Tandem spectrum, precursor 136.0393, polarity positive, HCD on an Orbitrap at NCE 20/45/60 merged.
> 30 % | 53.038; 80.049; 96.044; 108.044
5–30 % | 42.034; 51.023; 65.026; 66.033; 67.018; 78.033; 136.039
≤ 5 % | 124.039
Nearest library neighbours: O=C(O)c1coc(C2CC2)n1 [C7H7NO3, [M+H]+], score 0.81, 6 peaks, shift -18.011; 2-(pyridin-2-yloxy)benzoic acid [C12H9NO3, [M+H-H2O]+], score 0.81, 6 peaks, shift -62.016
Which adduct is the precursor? [M+H-H2O]+
Monoisotopic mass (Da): 153.0426
Molecular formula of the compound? C7H7NO3
Which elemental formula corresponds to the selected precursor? C7H6NO2+
What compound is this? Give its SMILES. Cn1cccc(C(=O)O)c1=O
Which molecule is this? 1-methyl-2-oxo-1,2-dihydropyridine-3-carboxylic acid
